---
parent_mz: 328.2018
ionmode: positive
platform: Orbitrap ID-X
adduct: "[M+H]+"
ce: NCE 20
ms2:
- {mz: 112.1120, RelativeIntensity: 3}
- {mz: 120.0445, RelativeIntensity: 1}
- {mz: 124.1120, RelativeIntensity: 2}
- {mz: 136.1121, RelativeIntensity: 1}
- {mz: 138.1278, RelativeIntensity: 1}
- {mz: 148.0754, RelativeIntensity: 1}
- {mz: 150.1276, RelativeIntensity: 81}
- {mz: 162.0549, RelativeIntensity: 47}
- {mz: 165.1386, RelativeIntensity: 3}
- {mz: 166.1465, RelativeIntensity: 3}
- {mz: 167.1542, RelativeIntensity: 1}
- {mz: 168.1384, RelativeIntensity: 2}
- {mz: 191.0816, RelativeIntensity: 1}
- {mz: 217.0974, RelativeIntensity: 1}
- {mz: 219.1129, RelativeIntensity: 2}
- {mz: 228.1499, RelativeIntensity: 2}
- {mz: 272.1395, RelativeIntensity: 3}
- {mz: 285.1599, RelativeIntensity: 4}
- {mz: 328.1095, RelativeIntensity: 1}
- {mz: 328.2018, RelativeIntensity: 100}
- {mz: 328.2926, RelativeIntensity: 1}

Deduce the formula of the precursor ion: C19H26N3O2+
Loss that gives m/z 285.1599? C2H5N
From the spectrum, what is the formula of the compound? C19H25N3O2
Which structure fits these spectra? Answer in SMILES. O=C(C)Nc1ccc(C(=O)N2CC(N3CC4CCCC4C3)C2)cc1
